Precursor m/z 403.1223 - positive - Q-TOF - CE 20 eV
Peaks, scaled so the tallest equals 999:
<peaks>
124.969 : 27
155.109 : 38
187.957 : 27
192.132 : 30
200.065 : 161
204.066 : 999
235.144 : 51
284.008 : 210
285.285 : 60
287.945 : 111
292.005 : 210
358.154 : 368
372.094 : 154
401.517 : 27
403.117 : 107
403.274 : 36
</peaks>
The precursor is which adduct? [M+H]+. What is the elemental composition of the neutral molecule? C21H20ClFN2O3. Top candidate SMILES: O=C1CCOc2ccccc2N1CC(=O)N(Cc1c(F)cccc1Cl)C1CC1.
